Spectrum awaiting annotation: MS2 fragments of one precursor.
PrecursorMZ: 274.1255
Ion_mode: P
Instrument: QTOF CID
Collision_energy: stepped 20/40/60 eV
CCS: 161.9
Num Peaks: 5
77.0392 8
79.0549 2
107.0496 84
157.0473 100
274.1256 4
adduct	[M+H]+
formula	C13H17F2NO3
smiles	CN(Cc1ccc(OC(F)F)cc1)C1COCC1O
